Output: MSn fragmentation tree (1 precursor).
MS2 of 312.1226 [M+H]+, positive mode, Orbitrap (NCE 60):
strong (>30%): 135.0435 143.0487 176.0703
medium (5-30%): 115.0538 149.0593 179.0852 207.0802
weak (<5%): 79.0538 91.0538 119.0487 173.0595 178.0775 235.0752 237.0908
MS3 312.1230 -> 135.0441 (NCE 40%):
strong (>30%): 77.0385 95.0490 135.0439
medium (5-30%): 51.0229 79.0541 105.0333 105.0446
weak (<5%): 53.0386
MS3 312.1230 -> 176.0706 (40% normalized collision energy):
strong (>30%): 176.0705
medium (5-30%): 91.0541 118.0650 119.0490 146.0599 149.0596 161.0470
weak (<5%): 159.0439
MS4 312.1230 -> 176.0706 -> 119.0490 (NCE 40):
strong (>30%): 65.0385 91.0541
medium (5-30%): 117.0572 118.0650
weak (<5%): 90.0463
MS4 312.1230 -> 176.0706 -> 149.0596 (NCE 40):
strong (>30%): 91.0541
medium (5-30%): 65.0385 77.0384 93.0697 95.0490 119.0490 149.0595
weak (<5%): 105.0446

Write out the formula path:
C18H18NO4+ -(C10H11NO2)-> C8H7O2+
C18H18NO4+ -(C8H8O2)-> C10H10NO2+ -(C2H3NO)-> C8H7O+
C18H18NO4+ -(C8H8O2)-> C10H10NO2+ -(CHN)-> C9H9O2+
Question: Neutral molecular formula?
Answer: C18H17NO4
Question: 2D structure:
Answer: c1cc2c(cc1CC1NCCc3cc4c(cc31)OCO4)OCO2
